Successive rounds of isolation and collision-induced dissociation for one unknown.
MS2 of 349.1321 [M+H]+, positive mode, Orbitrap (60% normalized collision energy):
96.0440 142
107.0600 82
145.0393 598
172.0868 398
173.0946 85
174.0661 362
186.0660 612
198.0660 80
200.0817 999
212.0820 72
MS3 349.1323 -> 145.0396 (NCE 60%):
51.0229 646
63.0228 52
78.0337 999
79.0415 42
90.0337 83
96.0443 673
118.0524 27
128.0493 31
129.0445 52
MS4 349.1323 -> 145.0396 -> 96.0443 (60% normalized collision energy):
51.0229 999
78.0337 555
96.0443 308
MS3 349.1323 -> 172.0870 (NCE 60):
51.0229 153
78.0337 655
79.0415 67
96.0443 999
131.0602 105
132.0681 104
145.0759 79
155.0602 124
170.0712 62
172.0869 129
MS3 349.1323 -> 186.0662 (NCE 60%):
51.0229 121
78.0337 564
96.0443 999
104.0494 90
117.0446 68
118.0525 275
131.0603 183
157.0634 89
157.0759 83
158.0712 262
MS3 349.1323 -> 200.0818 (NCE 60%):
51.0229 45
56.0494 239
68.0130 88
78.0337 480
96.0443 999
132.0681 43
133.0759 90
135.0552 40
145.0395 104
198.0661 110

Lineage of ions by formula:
C16H21N4O3S+ -(C8H16N2O2S)-> C8H5N2O+
C16H21N4O3S+ -(C6H11NO3S)-> C10H10N3+
C16H21N4O3S+ -(C6H13NO2S)-> C10H8N3O+
C16H21N4O3S+ -(C5H11NO2S)-> C11H10N3O+
Candidate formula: C16H20N4O3S
Annotated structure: C(C1CN(c2cc(=O)n3ccccc3n2)C1)N(C)S(=O)(=O)C1CC1
Compound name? N-methyl-N-[(1-{4-oxo-4H-pyrido[1,2-a]pyrimidin-2-yl}azetidin-3-yl)methyl]cyclopropanesulfonamide
